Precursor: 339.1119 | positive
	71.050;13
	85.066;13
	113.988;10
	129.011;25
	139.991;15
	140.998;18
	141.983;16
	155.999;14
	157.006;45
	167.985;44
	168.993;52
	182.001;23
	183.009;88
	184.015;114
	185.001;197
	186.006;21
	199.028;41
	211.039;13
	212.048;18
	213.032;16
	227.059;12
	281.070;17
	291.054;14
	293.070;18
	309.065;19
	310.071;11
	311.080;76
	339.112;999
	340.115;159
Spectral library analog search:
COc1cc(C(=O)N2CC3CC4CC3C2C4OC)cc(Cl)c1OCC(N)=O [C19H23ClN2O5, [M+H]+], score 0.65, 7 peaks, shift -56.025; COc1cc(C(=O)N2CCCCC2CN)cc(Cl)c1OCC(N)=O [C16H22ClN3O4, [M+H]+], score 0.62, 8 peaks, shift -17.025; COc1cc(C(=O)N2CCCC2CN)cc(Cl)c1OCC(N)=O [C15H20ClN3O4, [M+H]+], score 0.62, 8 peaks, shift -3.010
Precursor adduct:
[M+H]+
Which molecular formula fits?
C16H19ClN2O4
What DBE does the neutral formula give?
8
Assigned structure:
CCOc1c(Cl)cc(-c2nnc(C3CCCOC3)o2)cc1OC
Identified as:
2-(3-chloro-4-ethoxy-5-methoxyphenyl)-5-(oxan-3-yl)-1,3,4-oxadiazole
MS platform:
Bruker timsTOF Pro 2
Which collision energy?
stepped 20/40/60 eV
CCS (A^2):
184.2
